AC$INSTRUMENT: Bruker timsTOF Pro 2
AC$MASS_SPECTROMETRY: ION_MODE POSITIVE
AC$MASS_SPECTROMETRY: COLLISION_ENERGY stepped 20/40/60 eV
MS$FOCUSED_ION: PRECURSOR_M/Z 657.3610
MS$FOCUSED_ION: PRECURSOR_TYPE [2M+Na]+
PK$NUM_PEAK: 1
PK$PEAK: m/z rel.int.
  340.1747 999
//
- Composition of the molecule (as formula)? C16H23N5O2
- What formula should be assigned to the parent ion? C32H46N10NaO4+
- Which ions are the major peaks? 340.1747 C16H23N5NaO2+
